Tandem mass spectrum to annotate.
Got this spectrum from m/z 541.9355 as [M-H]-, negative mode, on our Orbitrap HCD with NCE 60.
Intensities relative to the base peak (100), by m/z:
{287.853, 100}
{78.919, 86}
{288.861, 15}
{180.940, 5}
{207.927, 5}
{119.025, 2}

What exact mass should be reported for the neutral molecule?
542.9429
Ion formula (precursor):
C22H14Br2N3O4-
Peak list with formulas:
288.861 C7H3Br2N2O-, 207.927 C7HBrN2O-, 78.919 Br-
Give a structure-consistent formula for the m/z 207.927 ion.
C7HBrN2O-
Which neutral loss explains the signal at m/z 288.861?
C15H11NO3
Peaks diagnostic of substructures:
78.919 = bromide
Which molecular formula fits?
C22H15Br2N3O4
Unsaturation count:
16
Class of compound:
Benzene and substituted derivatives / Diphenylethers
Functional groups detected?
amide, phenol, benzene ring, aryl bromide
What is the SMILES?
O=C(NCc1ccc(Oc2ccccc2)cc1)c1nc(-c2cc(Br)c(O)c(Br)c2)no1
